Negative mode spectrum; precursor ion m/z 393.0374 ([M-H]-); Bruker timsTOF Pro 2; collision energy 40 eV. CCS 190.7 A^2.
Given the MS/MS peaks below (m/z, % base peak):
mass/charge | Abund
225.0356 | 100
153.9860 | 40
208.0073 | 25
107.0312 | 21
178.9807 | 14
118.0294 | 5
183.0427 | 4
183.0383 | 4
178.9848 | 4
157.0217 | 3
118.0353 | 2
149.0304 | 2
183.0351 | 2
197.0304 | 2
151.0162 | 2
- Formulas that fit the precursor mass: C20H14N2O3S2 (+0.2 ppm), C17H10ClF3N4O2 (+0.6 ppm), C17H7FN6O5 (-3.9 ppm); 231 CHNOPSFCl formulas within 10 ppm
- So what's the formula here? C17H10ClF3N4O2
- Product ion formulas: 208.0073 C9H4ClFN3-, 153.9860 C7H2ClFN-
- Calculate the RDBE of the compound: 13
- Predicted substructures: nitrile; benzene ring; aryl fluoride; aryl chloride
- Putative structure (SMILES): N#Cc1c(F)ccc(CNc2nnc(-c3cccc(OC(F)F)c3)o2)c1Cl
